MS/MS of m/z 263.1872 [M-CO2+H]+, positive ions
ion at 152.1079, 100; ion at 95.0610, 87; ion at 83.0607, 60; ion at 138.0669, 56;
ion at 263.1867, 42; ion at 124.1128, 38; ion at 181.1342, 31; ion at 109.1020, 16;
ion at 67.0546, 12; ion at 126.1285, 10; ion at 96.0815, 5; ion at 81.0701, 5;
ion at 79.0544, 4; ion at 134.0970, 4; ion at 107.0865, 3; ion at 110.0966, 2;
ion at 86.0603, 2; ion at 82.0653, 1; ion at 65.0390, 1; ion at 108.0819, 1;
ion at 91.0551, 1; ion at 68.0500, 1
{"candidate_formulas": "C15H22N4O3 (+1.8 ppm), C10H22F4N4O2 (+6.1 ppm), C15H22F4N2 (-7.1 ppm), C15H25ClF2N2 (+7.6 ppm); 16 CHNOPSFCl formulas within 10 ppm", "formula": "C15H22N4O3", "fragments": "152.1079 C9H14NO+; 138.0669 C6H8N3O+; 124.1128 C8H14N+; 95.0610 C5H7N2+; 83.0607 C4H7N2+", "smiles": "Cn1nccc1C(=O)NC1CC(N(CC(=O)O)CC2CC2)C1", "name": "2-[(cyclopropylmethyl)[3-(1-methyl-1H-pyrazole-5-amido)cyclobutyl]amino]acetic acid", "instrument": "Bruker timsTOF Pro 2", "collision_energy": "stepped 20/40/60 eV", "ccs": "170.9"}
